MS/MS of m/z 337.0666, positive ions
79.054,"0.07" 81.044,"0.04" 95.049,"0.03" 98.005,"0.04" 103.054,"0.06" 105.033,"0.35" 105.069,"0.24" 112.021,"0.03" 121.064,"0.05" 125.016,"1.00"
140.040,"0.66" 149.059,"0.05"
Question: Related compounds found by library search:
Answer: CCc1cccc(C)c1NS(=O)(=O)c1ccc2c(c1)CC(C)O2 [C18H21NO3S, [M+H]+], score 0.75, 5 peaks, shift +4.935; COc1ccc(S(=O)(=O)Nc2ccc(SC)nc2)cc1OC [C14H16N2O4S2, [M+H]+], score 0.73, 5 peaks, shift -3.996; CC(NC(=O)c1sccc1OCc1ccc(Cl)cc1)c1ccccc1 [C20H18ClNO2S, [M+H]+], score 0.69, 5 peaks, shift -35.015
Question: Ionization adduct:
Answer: [M+H]+
Question: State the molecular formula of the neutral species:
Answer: C15H16N2O3S2
Question: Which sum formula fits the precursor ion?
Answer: C15H17N2O3S2+
Question: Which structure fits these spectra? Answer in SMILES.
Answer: CSc1ccc(NS(=O)(=O)c2cccc3c2OCCC3)nc1
Question: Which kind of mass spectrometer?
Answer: Orbitrap ID-X
Question: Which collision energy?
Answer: NCE 60%
